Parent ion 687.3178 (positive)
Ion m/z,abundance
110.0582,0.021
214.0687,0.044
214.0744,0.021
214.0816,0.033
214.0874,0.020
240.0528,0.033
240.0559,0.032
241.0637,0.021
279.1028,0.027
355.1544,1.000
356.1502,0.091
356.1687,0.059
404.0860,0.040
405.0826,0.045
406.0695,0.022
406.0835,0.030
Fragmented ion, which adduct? [2M+Na]+
Q: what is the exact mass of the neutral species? 332.1649
So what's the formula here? C17H21FN4O2
What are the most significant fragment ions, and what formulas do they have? 355.1544 C17H21FN4NaO2+
Connectivity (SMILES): Cc1cc(NC(=O)NC2(C)CCOCC2)nn1-c1cccc(F)c1
MS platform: Bruker timsTOF Pro 2
Collision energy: 60 eV
Collision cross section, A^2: 257.2
